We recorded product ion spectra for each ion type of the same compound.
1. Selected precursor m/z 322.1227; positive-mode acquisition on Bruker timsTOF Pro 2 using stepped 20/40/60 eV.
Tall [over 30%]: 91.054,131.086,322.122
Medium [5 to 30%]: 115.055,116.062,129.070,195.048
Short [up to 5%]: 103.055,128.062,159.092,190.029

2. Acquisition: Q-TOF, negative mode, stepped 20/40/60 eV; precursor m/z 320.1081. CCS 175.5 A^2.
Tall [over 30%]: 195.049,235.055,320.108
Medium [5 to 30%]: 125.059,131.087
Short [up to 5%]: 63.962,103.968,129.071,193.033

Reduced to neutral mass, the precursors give 321.1154 from 322.1227 as [M+H]+; 321.1154 from 320.1081 as [M-H]-.
{"formula": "C15H19N3O3S", "fragments": "from the [M-H]- precursor, 195.049 C10H11O2S-, 131.087 C10H11-", "smiles": "CCCc1nnc(NS(=O)(=O)c2cccc3c2CCCC3)o1"}
